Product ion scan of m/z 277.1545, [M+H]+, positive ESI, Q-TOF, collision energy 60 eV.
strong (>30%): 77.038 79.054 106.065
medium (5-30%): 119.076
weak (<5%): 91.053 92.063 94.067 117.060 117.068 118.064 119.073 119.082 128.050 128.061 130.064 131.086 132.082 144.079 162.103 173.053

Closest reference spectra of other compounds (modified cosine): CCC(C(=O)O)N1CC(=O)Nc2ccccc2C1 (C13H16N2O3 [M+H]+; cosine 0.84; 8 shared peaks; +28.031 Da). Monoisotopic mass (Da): 276.1474. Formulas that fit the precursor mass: C15H20N2O3 (-0.6 ppm), C8H17FN8O2 (+5.0 ppm), C13H25O4P (-6.6 ppm); 14 CHNOPSFCl formulas within 10 ppm. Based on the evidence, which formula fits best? C15H20N2O3. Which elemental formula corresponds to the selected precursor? C15H21N2O3+. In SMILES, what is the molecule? CC(OCC1CC1)C(=O)NC(C(N)=O)c1ccccc1.
